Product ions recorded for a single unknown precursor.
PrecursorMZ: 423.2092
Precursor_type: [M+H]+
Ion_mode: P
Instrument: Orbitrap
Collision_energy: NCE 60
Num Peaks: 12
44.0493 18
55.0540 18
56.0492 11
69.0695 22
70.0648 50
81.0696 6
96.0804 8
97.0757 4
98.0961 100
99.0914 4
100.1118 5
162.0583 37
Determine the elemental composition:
C17H34N4O4S2
Can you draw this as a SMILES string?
O=S(=O)(N1CCCCCC1)N1CCCN(S(=O)(=O)N2CCCCCC2)CC1
